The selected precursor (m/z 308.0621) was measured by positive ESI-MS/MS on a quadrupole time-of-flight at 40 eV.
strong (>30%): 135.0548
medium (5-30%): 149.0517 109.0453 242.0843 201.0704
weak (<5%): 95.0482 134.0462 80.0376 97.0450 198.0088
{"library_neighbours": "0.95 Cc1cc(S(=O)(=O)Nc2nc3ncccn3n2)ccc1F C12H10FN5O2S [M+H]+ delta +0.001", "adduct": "[M+H]+", "formula": "C12H10FN5O2S", "fragments": "109.0453 C7H6F+", "diagnostic_ions": "109.0453 = fluorobenzyl", "smiles": "Cc1ccc(S(=O)(=O)Nc2nc3ncccn3n2)cc1F", "name": "3-fluoro-4-methyl-N-{[1,2,4]triazolo[1,5-a]pyrimidin-2-yl}benzene-1-sulfonamide"}
